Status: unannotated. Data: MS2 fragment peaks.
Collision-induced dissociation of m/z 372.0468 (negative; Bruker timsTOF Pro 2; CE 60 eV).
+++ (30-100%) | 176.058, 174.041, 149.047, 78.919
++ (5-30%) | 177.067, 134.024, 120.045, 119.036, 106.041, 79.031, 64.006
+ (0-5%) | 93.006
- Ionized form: [M-H]-
- Exact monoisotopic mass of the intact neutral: 373.0538
- Annotate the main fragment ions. 176.058 C7H6N5O-; 174.041 C7H4N5O-; 149.047 C6H5N4O-; 119.036 C5H3N4-; 78.919 Br-
- Give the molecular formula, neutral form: C16H16BrN5O
- What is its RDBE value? 11
- Substructure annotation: aniline nitrogen, benzene ring, pyrazole, pyrimidine, aryl bromide
- Structure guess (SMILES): Cn1ncc2c(=O)[nH]c(N3CC(Cc4ccccc4Br)C3)nc21
